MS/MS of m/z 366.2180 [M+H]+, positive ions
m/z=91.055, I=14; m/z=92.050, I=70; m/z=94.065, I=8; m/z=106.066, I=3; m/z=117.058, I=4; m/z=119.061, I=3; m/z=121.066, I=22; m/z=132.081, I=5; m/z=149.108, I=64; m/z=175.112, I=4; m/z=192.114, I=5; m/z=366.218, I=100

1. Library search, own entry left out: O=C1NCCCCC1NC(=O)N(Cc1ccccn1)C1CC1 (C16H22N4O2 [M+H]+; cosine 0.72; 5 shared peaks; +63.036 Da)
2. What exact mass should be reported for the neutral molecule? 365.2103
3. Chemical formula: C22H27N3O2
4. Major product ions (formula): 149.108 C9H13N2+; 121.066 C8H9O+; 94.065 C6H8N+; 92.050 C6H6N+; 91.055 C7H7+
5. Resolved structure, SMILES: COc1ccccc1C1(CNC(=O)N(Cc2cccnc2)C2CC2)CCC1
6. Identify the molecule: 1-cyclopropyl-3-{[1-(2-methoxyphenyl)cyclobutyl]methyl}-1-[(pyridin-3-yl)methyl]urea
7. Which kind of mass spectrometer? Bruker timsTOF Pro 2
8. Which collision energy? 20/40/60 eV combined
9. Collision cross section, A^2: 184.1
